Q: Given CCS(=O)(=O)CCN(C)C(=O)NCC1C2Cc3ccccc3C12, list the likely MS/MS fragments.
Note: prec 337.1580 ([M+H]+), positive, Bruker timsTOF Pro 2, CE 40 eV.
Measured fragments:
peaks = [(81.0011, 156, "CH5O2S+"), (109.0322, 332, "C3H9O2S+"), (115.0549, 72, "C9H7+"), (121.0323, 195, "C4H9O2S+"), (124.0431, 73, "C3H10NO2S+"), (127.0542, 68, "C10H7+"), (128.0624, 373, "C10H8+"), (143.0861, 687, "C11H11+"), (152.0745, 1000, "C5H14NO2S+"), (158.0964, 346, "C11H12N+"), (178.0540, 150, "C6H12NO3S+")]
CCS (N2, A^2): 253.7
